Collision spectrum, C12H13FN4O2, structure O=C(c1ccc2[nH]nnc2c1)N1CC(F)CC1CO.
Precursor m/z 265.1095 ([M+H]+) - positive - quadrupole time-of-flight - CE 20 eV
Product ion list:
strong, over 30%: [146.0357 / 102.0720 [C5H9FN+] / 265.1106 [C12H14FN4O2+]]
medium, 5 to 30%: [118.0298]
weak, up to 5%: [247.1006 [C12H12FN4O+] / 219.0939]
Ion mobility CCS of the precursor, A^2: 160.0
